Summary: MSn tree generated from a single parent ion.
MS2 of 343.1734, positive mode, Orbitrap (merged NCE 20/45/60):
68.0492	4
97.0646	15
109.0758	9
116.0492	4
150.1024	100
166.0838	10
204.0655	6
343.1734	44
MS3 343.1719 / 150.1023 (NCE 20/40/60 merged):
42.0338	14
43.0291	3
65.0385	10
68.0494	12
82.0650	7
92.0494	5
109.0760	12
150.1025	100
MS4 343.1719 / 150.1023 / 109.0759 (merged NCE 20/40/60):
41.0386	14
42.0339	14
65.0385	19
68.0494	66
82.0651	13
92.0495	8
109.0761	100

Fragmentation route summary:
C16H22F3N4O+, minus C8H10F3NO gives C8H12N3+, minus C2H3N gives C6H9N2+
How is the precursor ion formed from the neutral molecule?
[M+H]+
Neutral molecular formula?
C16H21F3N4O
What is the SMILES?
Cc1nc(NC(=O)C2CCCN(CC(F)(F)F)C2)cc(C2CC2)n1
